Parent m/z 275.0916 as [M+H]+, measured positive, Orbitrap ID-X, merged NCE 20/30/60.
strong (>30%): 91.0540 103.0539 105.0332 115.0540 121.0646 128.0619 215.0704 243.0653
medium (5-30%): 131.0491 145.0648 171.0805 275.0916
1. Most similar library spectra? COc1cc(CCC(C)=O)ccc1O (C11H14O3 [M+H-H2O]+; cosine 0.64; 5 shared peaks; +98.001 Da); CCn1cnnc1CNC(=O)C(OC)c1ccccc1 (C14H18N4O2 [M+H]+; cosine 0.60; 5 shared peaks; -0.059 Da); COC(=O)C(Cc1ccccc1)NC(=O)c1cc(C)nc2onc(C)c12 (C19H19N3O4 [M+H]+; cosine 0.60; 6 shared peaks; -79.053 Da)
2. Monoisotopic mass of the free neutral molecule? 274.0841
3. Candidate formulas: C15H14O5 (+0.7 ppm), C9H7FN10 (+1.5 ppm), C9H15N4O4P (+4.5 ppm), C8H17ClF2N4S (+4.6 ppm); 18 CHNOPSFCl formulas within 5 ppm
4. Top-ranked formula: C15H14O5
5. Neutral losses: CH4O (methanol) to 243.0653
6. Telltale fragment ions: 91.0540 = benzyl/tropylium
7. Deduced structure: COC1=CC(=O)OC1=C(OC)C1OC1c1ccccc1
